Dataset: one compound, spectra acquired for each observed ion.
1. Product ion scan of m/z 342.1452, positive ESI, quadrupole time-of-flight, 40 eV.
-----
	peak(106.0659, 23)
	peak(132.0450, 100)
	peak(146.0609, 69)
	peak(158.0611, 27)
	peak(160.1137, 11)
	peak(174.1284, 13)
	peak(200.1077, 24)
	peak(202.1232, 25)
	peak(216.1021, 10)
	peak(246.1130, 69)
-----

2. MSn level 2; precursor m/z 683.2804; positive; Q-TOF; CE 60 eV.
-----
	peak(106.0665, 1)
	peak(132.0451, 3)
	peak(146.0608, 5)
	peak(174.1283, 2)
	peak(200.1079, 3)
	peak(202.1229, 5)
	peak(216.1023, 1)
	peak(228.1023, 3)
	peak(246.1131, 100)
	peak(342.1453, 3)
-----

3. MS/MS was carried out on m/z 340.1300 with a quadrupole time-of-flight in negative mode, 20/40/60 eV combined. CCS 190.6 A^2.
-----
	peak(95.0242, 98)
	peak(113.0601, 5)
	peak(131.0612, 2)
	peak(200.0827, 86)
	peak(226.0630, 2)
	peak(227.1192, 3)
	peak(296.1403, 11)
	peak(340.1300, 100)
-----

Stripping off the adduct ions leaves 341.1379 from 342.1452 as [M+H]+; 341.1366 from 683.2804 as [2M+H]+; 341.1373 from 340.1300 as [M-H]-.
{"formula": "C18H19N3O4", "fragments": "from the [2M+H]+ precursor, 246.1131 C14H16NO3+, 202.1229 C13H16NO+, 146.0608 C9H8NO+, 132.0451 C8H6NO+", "smiles": "CC1(C)CC1(C(=O)O)C(=O)Nc1cccc(Cn2cccnc2=O)c1", "name": "2,2-dimethyl-1-({3-[(2-oxo-1,2-dihydropyrimidin-1-yl)methyl]phenyl}carbamoyl)cyclopropane-1-carboxylic acid"}
